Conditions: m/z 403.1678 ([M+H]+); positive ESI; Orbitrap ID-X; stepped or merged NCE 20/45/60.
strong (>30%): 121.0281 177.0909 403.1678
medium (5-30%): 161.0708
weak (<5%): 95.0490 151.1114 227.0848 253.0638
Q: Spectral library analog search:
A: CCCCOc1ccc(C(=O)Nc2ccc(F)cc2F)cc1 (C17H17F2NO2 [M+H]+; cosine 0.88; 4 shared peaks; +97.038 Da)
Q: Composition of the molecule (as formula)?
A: C21H26N2O4S
Q: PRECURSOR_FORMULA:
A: C21H27N2O4S+
Q: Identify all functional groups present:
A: amide; aniline nitrogen; sulfonamide; benzene ring
Q: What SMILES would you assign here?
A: CCCCOc1ccc(C(=O)Nc2cc(N3CCCS3(=O)=O)ccc2C)cc1
